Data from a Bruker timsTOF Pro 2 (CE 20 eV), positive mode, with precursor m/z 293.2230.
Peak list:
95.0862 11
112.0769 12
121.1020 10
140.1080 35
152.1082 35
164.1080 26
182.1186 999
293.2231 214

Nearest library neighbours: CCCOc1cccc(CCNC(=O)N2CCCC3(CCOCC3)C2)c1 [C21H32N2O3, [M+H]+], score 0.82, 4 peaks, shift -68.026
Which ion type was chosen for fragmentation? [M+H]+
Proposed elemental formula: C17H28N2O2
Annotate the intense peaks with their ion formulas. 182.1186 C10H16NO2+; 152.1082 C9H14NO+; 140.1080 C8H14NO+
Putative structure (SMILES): O=C(NC1CC12CCCC2)N1CCC2(CCOCC2)CC1
Proper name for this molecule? N-{spiro[2.4]heptan-1-yl}-3-oxa-9-azaspiro[5.5]undecane-9-carboxamide
